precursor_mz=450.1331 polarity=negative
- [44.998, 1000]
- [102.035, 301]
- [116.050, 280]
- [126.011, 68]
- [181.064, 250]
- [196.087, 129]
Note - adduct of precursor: [M+HCOO]-. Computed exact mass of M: 405.1356. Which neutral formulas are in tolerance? C22H20ClN5O (-1.8 ppm), C10H22F2N7O6P (+2.9 ppm), C19H20F5NO3 (-3.5 ppm), C11H21F6N3O6 (+3.6 ppm), C15H25ClN5O4P (+4.0 ppm); 76 CHNOPSFCl formulas within 5 ppm. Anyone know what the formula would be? C22H20ClN5O. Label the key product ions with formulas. 196.087 C12H10N3-, 126.011 C6H5ClN-, 116.050 C8H6N-, 102.035 C7H4N-. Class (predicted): Piperazines. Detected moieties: lactam, tertiary amine, nitrile, benzene ring, piperazine, imidazole, aryl chloride. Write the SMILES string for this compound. C1(=O)CN(Cc2cncn2Cc2ccc(C#N)cc2)CCN1c1cccc(Cl)c1. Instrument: Orbitrap ID-X. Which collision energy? NCE 60%.
